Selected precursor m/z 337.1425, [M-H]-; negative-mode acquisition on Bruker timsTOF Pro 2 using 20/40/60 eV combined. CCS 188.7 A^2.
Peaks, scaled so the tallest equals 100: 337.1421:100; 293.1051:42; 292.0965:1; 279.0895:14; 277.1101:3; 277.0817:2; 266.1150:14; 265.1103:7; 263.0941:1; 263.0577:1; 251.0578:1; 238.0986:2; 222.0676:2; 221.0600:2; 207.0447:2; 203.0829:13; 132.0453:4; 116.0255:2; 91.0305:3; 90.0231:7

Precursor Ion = C17H17N6O2-
Formula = C17H18N6O2
Groups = amide; benzene ring; pyridine
Smiles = O=C(Nc1cc(C(=O)NCC)ccc1C)c1cnc2c(c1)nnn2C
